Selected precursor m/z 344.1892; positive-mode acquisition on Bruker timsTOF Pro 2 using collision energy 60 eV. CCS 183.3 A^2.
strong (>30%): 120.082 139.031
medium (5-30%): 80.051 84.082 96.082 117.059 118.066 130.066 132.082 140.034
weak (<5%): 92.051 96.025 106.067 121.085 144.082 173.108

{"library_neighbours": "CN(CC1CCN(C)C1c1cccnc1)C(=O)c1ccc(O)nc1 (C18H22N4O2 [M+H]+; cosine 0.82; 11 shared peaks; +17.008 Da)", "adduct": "[M+H]+", "formula": "C18H22FN5O", "precursor_ion": "C18H23FN5O+", "fragments": "139.031 C6H4FN2O+, 96.082 C6H10N+, 84.082 C5H10N+", "rdbe": "10", "name": "1-(3-fluoropyridin-4-yl)-3-methyl-3-{[(2R,3S)-1-methyl-2-(pyridin-3-yl)pyrrolidin-3-yl]methyl}urea", "smiles": "c1ncccc1C1C(CN(C)C(=O)Nc2ccncc2F)CCN1C"}
